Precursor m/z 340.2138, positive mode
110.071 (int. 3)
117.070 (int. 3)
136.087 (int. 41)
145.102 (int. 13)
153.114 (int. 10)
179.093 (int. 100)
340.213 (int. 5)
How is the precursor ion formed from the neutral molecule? [M+H]+. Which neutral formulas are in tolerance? C16H26FN5O2 (-1.6 ppm), C19H25N5O (+1.8 ppm), C11H29N7O3S (+3.7 ppm), C16H35ClNO2P (-8.5 ppm); 22 CHNOPSFCl formulas within 10 ppm. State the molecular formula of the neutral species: C19H25N5O. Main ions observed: 179.093 C8H11N4O+; 153.114 C7H13N4+; 145.102 C11H13+; 136.087 C7H10N3+; 117.070 C9H9+. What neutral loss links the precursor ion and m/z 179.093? C11H15N. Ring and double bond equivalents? 10. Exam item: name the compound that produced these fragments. 1-[(2-methyl-2,3-dihydro-1H-inden-2-yl)methyl]-3-{2-methyl-5H,6H,7H,8H-[1,2,4]triazolo[1,5-a]pyridin-6-yl}urea. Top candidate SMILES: c12nc(C)nn1CC(NC(=O)NCC1(C)Cc3ccccc3C1)CC2. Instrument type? Bruker timsTOF Pro 2. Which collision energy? 40 eV. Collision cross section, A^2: 182.0.
